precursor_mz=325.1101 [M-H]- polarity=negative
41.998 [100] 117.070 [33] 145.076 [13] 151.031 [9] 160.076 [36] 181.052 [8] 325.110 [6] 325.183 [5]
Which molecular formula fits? C19H19ClN2O. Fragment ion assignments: 160.076 C10H10NO-, 117.070 C9H9-, 41.998 CNO-. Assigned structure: CCC(=NNC(=O)C1CC1c1ccccc1)c1cccc(Cl)c1. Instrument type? Orbitrap ID-X. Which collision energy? 45% (normalized).
